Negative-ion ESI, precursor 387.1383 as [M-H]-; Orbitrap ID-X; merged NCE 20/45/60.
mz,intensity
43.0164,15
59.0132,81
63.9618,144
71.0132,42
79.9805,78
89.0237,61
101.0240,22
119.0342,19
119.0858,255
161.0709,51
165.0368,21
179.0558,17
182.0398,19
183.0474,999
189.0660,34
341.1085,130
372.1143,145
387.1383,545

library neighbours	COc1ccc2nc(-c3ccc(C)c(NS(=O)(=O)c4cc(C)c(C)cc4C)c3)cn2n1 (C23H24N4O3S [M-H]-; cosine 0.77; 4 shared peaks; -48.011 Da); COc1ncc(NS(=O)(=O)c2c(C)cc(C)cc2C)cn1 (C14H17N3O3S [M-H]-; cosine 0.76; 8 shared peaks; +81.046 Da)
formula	C20H24N2O4S
fragments	372.1143 C19H20N2O4S-, 341.1085 C19H19NO3S-, 189.0660 C10H9N2O2-, 183.0474 C9H11O2S-, 161.0709 C9H9N2O-, 119.0858 C9H11-, 79.9805 H2NO2S-, 63.9618 O2S-
smiles	COc1ccc(NS(=O)(=O)c2c(C)cc(C)cc2C)cc1N1CCCC1=O
